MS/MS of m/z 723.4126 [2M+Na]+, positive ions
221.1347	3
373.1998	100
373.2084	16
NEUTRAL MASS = 350.2107
FORMULA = C21H26N4O
FRAGMENTS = 373.1998 C21H26N4NaO+
RDBE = 11
SMILES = Cc1nn(C)c(C)c1C(C)C(=O)N1CCCC1C(C#N)c1ccccc1
INSTRUMENT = Bruker timsTOF Pro 2
COLLISION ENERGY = 20 eV
CCS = 278.7
